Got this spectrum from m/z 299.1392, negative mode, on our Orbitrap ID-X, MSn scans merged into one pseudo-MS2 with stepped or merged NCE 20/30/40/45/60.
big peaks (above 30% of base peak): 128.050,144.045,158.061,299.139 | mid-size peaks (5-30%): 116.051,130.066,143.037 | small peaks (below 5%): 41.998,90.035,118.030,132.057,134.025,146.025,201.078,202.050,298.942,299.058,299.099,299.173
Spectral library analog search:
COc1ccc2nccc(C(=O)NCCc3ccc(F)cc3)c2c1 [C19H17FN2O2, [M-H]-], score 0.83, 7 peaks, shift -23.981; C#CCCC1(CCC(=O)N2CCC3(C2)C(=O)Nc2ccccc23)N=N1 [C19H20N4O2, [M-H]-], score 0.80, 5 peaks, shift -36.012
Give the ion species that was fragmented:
[M-H]-
Formula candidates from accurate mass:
C17H23ClF2 (+2.8 ppm), C17H20N2O3 (-3.1 ppm), C9H22ClFN6O2 (-4.0 ppm); 15 CHNOPSFCl formulas within 5 ppm
Which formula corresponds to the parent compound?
C17H20N2O3
If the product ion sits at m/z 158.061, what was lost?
C7H11NO2
Groups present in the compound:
amide, methoxy, benzene ring, pyridine
Write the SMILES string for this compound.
COc1ccc2nccc(C(=O)NCC3CCOCC3)c2c1
